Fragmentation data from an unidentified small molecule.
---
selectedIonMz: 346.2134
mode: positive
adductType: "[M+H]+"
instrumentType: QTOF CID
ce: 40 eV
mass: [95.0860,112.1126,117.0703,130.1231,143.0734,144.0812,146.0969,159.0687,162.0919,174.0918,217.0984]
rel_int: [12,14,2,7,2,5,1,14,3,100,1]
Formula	C19H27N3O3
Smiles	COc1cccc2[nH]cc(CCNC(=O)NCC3CCCCC3O)c12
